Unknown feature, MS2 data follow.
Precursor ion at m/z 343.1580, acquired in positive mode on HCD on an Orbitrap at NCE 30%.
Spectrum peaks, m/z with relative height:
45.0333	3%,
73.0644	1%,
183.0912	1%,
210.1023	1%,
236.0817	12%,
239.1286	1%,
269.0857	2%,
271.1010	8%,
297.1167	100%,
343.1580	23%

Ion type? [M+H]+. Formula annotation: C18H22N4OS. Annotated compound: 1-(3,4-dimethylphenyl)-7-((2-ethoxyethyl)thio)-4-methyl-1H-pyrazolo[3,4-d]pyridazine. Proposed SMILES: CCOCCSc1nnc(C)c2cnn(-c3ccc(C)c(C)c3)c12.
